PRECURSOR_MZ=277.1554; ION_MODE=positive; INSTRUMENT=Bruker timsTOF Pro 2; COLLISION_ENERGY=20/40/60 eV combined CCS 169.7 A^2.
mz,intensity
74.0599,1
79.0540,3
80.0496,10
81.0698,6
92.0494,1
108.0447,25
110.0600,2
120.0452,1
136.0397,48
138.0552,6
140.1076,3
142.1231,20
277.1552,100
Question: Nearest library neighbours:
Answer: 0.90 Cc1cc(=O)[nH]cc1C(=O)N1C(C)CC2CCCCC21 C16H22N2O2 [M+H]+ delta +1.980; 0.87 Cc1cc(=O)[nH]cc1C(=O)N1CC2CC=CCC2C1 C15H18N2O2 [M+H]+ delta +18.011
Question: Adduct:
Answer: [M+H]+
Question: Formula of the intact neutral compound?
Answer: C15H20N2O3
Question: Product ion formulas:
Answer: 142.1231 C8H16NO+; 136.0397 C7H6NO2+; 108.0447 C6H6NO+
Question: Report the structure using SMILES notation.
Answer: Cc1cc(=O)[nH]cc1C(=O)N1CCOC2(CCCC2)C1
